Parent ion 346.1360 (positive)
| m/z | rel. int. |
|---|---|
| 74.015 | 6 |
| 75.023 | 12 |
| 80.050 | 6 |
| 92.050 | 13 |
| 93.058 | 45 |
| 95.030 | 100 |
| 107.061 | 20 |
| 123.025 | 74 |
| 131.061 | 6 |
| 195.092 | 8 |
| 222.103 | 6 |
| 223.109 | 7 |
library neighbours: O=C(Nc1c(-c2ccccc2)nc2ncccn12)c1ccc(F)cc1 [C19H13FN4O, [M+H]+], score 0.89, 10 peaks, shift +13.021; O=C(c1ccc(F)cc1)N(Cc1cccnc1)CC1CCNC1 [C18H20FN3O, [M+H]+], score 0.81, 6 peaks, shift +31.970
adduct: [M+H]+
formula: C21H16FN3O
precursor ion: C21H17FN3O+
smiles: c1ccccc1-c1nc2c(C)cccn2c1NC(=O)c1ccc(F)cc1
instrument: Bruker timsTOF Pro 2
collision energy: 60 eV
ccs: 184.3
